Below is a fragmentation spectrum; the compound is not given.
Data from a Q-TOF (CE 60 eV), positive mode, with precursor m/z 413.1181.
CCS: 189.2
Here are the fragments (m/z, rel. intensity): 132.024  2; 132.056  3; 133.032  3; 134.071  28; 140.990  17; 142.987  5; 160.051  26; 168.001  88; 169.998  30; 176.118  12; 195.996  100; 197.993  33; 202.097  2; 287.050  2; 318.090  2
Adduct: [M+H]+
Neutral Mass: 412.1102
Precursor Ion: C21H19ClFN4O2+
Fragments: 195.996 C9H4ClFNO+; 176.118 C10H14N3+; 168.001 C8H4ClFN+; 160.051 C8H6N3O+; 134.071 C7H8N3+
Formula: C21H18ClFN4O2
Smiles: CCCn1c(NC(=O)c2c(-c3c(F)cccc3Cl)noc2C)nc2ccccc21
